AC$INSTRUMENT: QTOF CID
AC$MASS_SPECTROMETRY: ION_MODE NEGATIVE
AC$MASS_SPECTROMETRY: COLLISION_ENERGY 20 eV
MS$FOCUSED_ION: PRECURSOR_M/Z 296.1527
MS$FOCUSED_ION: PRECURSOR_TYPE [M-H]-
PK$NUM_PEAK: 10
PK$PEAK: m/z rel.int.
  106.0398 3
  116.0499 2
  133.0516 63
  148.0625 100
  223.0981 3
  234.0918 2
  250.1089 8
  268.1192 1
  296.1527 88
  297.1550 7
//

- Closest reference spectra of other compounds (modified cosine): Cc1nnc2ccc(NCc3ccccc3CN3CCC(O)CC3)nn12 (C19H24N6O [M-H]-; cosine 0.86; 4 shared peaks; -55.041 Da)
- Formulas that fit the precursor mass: C16H19N5O (+3.4 ppm), C12H27NO5S (-3.4 ppm), C12H25ClFN3O2 (-6.6 ppm), C11H19F4N5 (+7.8 ppm); 19 CHNOPSFCl formulas within 10 ppm
- Molecular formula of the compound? C16H19N5O
- Peak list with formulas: 250.1089 C14H12N5-, 148.0625 C6H6N5-, 133.0516 C6H5N4-
- What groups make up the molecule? benzene ring
- Write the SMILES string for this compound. CCOCc1ccccc1CNc1ccc2nc(C)nn2n1
- What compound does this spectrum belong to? N-{[2-(ethoxymethyl)phenyl]methyl}-2-methyl-[1,2,4]triazolo[1,5-b]pyridazin-6-amine
